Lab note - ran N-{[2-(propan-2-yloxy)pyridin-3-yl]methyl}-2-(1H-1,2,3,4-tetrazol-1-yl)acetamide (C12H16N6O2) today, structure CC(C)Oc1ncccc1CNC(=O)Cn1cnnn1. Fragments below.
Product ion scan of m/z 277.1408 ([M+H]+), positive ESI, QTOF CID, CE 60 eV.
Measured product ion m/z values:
high (> 30 %): 108.045 [C6H6NO+],80.050 [C5H6N+]. mid (5–30 %): 78.035 [C5H4N+].
CCS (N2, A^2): 163.2
